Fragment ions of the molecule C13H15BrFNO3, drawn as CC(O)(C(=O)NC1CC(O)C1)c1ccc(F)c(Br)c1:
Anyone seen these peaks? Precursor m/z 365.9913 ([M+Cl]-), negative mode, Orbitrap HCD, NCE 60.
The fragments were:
Major: [61.9882]
Moderate: [41.9983, 78.9189, 86.0248]
